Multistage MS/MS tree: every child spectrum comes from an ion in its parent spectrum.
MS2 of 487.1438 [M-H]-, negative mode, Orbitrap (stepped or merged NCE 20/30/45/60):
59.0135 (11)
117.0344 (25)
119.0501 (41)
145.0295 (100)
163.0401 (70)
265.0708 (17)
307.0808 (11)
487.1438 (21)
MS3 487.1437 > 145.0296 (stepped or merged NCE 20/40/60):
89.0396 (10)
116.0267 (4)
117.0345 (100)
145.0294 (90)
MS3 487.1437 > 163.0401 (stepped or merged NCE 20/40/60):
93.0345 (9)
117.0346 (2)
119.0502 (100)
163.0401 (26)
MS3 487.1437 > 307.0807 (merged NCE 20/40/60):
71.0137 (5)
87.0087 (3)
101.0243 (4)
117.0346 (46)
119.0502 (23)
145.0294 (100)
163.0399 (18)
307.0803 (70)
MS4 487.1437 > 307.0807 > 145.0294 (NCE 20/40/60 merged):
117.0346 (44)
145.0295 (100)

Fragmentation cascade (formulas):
C21H27O13- -(C12H22O11)-> C9H5O2-
C21H27O13- -(C12H20O10)-> C9H7O3-
C21H27O13- -(C6H12O6)-> C15H15O7- -(C6H10O5)-> C9H5O2-
Formula	C21H28O13
Class	Hydroxycinnamic acids and derivatives
Smiles	O=C(C=Cc1ccc(O)cc1)OCC1OC(OC2(CO)OC(CO)C(O)C2O)C(O)C(O)C1O
